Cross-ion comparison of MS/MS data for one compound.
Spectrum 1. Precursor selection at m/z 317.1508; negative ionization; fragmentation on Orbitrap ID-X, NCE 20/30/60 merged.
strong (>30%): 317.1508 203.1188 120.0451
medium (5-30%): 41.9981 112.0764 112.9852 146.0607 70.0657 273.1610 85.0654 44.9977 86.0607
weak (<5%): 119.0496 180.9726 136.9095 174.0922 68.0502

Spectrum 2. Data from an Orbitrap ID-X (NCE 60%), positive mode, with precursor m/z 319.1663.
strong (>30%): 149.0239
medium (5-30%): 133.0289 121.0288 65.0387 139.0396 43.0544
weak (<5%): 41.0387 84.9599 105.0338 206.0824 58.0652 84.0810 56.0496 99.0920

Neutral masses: 318.1581 from 317.1508 as [M-H]-, 318.1590 from 319.1663 as [M+H]+.
formula: C17H22N2O4
fragments: from the [M-H]- precursor, 203.1188 C12H15N2O-, 146.0607 C9H8NO-, 120.0451 C7H6NO-, 112.0764 C6H10NO-, 41.9981 CNO-
smiles: CC(C)C(=O)N1CCCN(C(=O)c2cccc(C(=O)O)c2)CC1
name: 3-[4-(2-methylpropanoyl)-1,4-diazepane-1-carbonyl]benzoic acid
